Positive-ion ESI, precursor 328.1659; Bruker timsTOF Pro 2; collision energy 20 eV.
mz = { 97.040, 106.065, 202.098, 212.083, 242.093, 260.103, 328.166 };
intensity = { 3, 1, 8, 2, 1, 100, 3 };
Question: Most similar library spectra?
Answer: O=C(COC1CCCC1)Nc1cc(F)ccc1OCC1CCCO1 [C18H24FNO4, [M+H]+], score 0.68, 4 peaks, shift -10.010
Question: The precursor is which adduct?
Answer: [M+H]+
Question: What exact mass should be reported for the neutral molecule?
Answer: 327.1583
Question: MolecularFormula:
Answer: C18H21N3O3
Question: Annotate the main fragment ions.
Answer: 260.103 C13H14N3O3+; 202.098 C11H12N3O+; 97.040 C4H5N2O+
Question: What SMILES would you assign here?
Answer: Cc1cc(Oc2ncccn2)ccc1NC(=O)COC1CCCC1
